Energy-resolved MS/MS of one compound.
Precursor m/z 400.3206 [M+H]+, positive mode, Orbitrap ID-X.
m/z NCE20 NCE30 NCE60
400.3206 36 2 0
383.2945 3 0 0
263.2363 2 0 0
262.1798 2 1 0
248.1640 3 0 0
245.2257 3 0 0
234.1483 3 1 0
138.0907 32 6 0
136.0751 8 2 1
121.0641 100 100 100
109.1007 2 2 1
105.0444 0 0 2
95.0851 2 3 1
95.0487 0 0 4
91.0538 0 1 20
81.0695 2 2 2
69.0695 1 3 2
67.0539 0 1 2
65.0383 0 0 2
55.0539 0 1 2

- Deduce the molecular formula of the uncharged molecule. C26H41NO2
- Annotated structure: CCCCCC=CCC=CCCCCCCCC(=O)NCc1cccc(OC)c1
- Known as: (9Z,12Z)-N-(3-Methoxybenzyl)Octadeca-9,12-Dienamide
- Organisms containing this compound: Lepidium meyenii
